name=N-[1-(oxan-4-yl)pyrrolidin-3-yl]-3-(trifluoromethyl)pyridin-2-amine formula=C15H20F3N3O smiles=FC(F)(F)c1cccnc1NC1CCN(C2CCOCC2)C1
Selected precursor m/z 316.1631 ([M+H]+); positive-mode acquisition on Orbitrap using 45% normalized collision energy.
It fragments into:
HIGH (30-100%): 67.0541, 70.0650, 82.0650, 84.0807, 110.0964, 215.0792, 316.1633
MID (5-30%): 43.0179, 55.0542, 57.0698, 114.0913, 154.1226, 187.0479, 192.0931, 203.0792, 232.1060
